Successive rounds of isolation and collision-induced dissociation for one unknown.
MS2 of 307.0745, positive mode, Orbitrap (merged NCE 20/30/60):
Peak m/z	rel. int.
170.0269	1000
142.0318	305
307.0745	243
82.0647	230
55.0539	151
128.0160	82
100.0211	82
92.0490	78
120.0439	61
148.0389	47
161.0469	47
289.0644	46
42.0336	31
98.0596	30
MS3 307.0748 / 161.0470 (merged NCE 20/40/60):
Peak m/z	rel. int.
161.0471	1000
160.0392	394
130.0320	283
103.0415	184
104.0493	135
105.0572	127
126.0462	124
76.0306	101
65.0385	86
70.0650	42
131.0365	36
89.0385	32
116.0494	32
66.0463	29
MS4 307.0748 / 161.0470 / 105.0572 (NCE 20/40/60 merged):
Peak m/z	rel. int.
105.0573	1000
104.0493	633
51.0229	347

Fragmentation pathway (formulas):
C14H15N2O4S+, minus C5H8NO2S gives C9H7NO2+, minus C2O2 gives C7H7N+
ADDUCT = [M+H]+
FORMULA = C14H14N2O4S
SMILES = Cc1nc(SCC(=O)Nc2ccc3c(c2)OCO3)oc1C
